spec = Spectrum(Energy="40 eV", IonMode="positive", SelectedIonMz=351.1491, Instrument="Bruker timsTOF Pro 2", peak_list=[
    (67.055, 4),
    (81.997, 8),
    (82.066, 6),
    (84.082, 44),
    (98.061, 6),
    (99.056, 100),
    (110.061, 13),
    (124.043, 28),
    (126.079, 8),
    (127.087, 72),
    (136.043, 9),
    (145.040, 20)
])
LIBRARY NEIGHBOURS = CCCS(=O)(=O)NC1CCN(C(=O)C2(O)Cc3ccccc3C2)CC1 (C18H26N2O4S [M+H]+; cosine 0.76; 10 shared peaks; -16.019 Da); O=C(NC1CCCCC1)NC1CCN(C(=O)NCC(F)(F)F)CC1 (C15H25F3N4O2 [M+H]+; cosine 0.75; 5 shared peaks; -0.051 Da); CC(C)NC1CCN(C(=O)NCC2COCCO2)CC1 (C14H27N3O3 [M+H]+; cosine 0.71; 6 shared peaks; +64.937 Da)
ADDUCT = [M+H]+
CANDIDATE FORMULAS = C16H22N4O3S (+1.6 ppm), C11H17F3N8O2 (-2.4 ppm), C10H24F2N4O5S (-4.9 ppm), C9H22F3N6O3P (-7.1 ppm), C12H24ClN6O2P (+9.0 ppm); 72 CHNOPSFCl formulas within 10 ppm
FORMULA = C16H22N4O3S
FRAGMENTS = 145.040 C8H5N2O+, 136.043 C4H10NO2S+, 124.043 C3H10NO2S+, 84.082 C5H10N+, 81.997 H4NO2S+
RDBE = 8
SMILES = CCCS(=O)(=O)NC1CCN(c2nc(-c3ccccc3)no2)CC1
